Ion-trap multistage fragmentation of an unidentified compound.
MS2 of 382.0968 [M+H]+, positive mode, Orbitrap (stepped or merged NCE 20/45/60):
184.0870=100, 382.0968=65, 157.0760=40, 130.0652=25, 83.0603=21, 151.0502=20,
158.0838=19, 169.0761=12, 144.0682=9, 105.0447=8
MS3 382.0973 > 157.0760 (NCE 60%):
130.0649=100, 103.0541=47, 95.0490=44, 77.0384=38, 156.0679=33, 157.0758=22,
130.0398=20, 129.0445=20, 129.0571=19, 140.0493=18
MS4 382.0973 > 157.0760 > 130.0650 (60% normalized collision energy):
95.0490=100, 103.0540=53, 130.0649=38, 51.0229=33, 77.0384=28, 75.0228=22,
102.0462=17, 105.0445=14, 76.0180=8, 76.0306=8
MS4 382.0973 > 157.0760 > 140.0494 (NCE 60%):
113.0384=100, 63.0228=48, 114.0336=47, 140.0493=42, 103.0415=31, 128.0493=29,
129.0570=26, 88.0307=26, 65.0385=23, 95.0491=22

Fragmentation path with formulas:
C18H16N5O3S+ -(C8H7N3O3S)-> C10H9N2+ -(CHN)-> C9H8N+
C18H16N5O3S+ -(C8H7N3O3S)-> C10H9N2+ -(H3N)-> C10H6N+
1. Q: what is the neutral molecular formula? C18H15N5O3S
2. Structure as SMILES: c1(-n2ncc3c2CN(S(=O)(=O)c2ccc4[nH]c(=O)[nH]c4c2)C3)ccccc1
